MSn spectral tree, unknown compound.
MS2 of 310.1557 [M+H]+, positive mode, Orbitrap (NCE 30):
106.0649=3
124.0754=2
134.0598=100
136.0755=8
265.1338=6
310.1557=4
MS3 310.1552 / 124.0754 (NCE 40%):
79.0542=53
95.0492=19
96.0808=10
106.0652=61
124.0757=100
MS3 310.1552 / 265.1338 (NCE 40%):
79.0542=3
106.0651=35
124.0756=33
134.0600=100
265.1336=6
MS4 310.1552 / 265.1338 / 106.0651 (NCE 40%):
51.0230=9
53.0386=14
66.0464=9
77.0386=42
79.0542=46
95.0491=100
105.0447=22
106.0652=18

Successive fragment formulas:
C18H20N3O2+, minus CH3NO gives C17H17N2O+, minus C10H9NO gives C7H8N+
Question: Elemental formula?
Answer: C18H19N3O2
Question: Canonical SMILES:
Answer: Cc1ccc(C(=O)N2Cc3ccccc3CC2C(N)=O)c(C)n1
